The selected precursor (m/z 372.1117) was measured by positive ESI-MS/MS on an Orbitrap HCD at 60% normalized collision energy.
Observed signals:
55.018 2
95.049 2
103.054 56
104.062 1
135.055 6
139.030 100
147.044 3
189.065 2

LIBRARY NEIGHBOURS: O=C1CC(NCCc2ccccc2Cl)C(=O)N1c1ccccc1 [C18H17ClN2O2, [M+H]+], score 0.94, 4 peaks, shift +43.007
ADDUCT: [M+H]+
FORMULA: C19H18ClN3O3
FRAGMENTS: 139.030 C8H8Cl+, 135.055 C7H7N2O+, 103.054 C8H7+
RDBE: 12
SMILES: O=C(CCC(=O)Nc1noc2ccccc12)NCCc1ccc(Cl)cc1
NAME: N-(1,2-BENZOXAZOL-3-YL)-N'-[2-(4-CHLOROPHENYL)ETHYL]BUTANEDIAMIDE
